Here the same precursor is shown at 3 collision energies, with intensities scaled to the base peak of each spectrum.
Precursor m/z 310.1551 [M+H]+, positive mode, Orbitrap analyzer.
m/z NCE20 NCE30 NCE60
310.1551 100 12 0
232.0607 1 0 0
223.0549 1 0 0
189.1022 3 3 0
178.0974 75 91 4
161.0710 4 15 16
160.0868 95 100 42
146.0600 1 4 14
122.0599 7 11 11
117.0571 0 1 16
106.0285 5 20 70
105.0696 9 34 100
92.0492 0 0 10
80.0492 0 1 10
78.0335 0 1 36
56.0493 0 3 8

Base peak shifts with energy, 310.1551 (C18H20N3O2+) first, then 105.0696 (C8H9+) at the top of the ramp.
1. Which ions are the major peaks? 178.0974 C9H12N3O+; 161.0710 C9H9N2O+; 160.0868 C9H10N3+; 146.0600 C9H8NO+; 122.0599 C7H8NO+; 117.0571 C8H7N+; 106.0285 C6H4NO+; 105.0696 C8H9+
2. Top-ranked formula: C18H19N3O2
3. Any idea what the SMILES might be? CC1=NN(C(=O)Cc2ccc(C)cc2)C(O)(c2cccnc2)C1
